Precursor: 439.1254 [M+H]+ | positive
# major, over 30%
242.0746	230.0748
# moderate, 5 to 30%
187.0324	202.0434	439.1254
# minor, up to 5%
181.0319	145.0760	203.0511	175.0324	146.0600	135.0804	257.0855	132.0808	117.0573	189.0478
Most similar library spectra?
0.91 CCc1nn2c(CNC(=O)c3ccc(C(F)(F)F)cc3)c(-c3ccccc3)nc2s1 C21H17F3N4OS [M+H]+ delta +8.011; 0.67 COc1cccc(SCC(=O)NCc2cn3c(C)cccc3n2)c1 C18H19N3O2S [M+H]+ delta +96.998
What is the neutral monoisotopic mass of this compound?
438.1184
Formulas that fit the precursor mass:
C22H22N4O2S2 (-0.7 ppm), C15H25F3O9S (+2.2 ppm), C18H22ClF3N2O5 (+2.7 ppm); 142 CHNOPSFCl formulas within 5 ppm
Molecular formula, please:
C22H22N4O2S2
What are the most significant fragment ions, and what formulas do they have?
242.0746 C13H12N3S+, 230.0748 C12H12N3S+, 202.0434 C10H8N3S+, 181.0319 C9H9O2S+
Which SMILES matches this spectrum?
CCc1nn2c(CNS(=O)(=O)c3ccc4c(c3)CCC4)c(-c3ccccc3)nc2s1
Title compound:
N-({2-ETHYL-6-PHENYLIMIDAZO[2,1-B][1,3,4]THIADIAZOL-5-YL}METHYL)-2,3-DIHYDRO-1H-INDENE-5-SULFONAMIDE
MS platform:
Orbitrap ID-X
Which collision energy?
NCE 45
